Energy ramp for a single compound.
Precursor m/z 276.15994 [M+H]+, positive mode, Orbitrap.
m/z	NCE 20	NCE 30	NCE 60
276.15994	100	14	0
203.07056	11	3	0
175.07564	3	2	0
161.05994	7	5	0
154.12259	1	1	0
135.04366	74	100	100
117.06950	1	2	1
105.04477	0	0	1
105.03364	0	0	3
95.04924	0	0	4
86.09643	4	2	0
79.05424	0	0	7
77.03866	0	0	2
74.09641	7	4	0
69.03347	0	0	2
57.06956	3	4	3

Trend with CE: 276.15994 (C16H22NO3+) dominant early, 135.04366 (C8H7O2+) dominant late.
1. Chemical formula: C16H21NO3
2. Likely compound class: Organoheterocyclic compounds > Benzodioxoles
3. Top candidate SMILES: CC(C)CNC(=O)C=CCCc1ccc2c(c1)OCO2
4. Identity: 4,5-Dihydropiperlonguminine
5. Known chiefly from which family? Piperaceae
